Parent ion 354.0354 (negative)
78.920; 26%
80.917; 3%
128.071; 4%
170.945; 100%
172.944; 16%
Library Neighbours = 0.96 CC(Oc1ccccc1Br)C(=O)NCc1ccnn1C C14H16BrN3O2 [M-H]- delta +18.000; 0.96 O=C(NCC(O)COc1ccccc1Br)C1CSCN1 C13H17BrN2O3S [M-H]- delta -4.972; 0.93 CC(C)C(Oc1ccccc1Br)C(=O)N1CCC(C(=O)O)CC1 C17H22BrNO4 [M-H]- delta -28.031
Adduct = [M-H]-
Formula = C15H18BrNO4
Smiles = CC(Oc1ccccc1Br)C(=O)N1CCCC(C(=O)O)C1
Name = 1-[2-(2-bromophenoxy)propanoyl]piperidine-3-carboxylic acid
Instrument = Bruker timsTOF Pro 2
Collision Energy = 40 eV
Ccs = 172.8
